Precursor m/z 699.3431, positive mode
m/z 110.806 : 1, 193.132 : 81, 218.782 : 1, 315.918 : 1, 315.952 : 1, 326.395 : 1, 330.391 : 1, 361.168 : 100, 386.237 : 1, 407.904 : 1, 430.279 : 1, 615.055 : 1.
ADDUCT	[2M+Na]+
NEUTRAL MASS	338.1776
FORMULA	C16H26N4O2S
SMILES	CCc1nc(NC(=O)N2CC(N3CCOCC3)CC2C)sc1C
INSTRUMENT	Bruker timsTOF Pro 2
COLLISION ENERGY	40 eV
CCS	278.2
